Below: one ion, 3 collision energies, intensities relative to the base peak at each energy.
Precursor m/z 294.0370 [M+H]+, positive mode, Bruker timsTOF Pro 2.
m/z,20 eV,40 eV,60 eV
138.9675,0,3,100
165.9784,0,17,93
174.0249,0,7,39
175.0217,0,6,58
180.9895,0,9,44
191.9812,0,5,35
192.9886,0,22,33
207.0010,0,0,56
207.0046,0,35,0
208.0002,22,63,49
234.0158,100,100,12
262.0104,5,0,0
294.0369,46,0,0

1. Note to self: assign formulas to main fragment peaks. 234.0158 C10H8N3S2+; 208.0002 C8H6N3S2+; 192.9886 C8H5N2S2+; 191.9812 C8H4N2S2+
2. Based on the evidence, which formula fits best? C12H11N3O2S2
3. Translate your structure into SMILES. COC(C)C(=O)Nc1nc2ccc3scnc3c2s1
